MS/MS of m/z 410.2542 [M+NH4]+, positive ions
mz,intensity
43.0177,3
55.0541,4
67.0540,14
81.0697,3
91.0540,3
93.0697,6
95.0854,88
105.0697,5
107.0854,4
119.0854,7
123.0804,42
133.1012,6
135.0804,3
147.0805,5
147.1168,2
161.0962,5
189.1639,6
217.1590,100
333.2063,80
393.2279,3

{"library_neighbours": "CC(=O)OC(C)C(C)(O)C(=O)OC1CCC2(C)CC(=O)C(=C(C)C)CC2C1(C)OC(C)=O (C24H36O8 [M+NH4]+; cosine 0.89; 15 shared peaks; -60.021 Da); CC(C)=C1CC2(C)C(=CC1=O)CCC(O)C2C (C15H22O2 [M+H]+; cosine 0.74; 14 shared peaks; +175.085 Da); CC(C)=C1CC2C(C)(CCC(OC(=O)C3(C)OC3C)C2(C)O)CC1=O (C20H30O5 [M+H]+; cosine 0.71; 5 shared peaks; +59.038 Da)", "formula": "C22H32O6", "class": "Prenol lipids / Sesquiterpenoids", "np_class": "Terpenoids / Sesquiterpenoids", "smiles": "CC(=O)OC1(C)C(OC(=O)C2(C)OC2C)CCC2(C)CC(=O)C(=C(C)C)CC21", "main_genus": "Pluchea", "instrument": "Orbitrap ID-X", "collision_energy": "stepped or merged NCE 15/20/60"}
